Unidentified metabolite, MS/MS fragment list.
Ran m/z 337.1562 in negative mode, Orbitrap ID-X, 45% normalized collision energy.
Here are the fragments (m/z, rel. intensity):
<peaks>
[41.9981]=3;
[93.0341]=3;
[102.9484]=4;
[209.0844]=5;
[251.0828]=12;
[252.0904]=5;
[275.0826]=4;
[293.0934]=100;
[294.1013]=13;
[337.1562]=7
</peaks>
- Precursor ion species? [M-H]-
- Deduce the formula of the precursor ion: C20H21N2O3-
- Assign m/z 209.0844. C14H11NO-
- Can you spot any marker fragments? 41.9981 = cyanate
- What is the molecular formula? C20H22N2O3
- Groups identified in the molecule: amide, benzene ring
- Write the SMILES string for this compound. C(=O)(Nc1ccc2c(c1)N(C(C)=O)CC2)c1ccc(OC(C)C)cc1
- What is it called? N-(1-acetyl-2,3-dihydro-1H-indol-6-yl)-4-(propan-2-yloxy)benzamide
